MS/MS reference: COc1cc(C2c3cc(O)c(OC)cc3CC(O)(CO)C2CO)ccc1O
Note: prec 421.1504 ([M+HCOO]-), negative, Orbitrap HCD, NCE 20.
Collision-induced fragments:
+++ (>30%): 375.142
++ (5-30%): 44.998
+ (<5%): 327.122
